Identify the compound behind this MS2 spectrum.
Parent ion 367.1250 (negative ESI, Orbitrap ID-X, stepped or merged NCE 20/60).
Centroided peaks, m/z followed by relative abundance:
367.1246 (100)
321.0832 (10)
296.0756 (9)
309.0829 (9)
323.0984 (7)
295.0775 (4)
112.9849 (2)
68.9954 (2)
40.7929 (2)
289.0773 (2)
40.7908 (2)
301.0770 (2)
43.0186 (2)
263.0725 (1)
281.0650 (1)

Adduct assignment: [M-H]-. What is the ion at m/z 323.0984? C19H13F2N2O-. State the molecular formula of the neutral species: C21H18F2N2O2. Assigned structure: c1nccc(-c2ccc(N3CCOCC3)cc2)c1-c1cc(F)c(O)c(F)c1.
